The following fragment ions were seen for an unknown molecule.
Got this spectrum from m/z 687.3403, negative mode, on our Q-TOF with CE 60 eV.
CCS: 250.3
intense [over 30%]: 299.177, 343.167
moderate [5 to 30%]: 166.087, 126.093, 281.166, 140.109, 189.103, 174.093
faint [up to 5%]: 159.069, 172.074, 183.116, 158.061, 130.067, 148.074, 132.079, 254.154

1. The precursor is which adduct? [2M-H]-
2. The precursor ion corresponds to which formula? C38H47N4O8-
3. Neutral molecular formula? C19H24N2O4
4. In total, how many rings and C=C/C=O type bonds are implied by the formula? 9
5. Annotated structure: O=C(O)c1cccc2c1CCN(C(=O)CN1CCCCCCC1=O)C2
6. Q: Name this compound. 2-[2-(2-oxoazocan-1-yl)acetyl]-1,2,3,4-tetrahydroisoquinoline-5-carboxylic acid
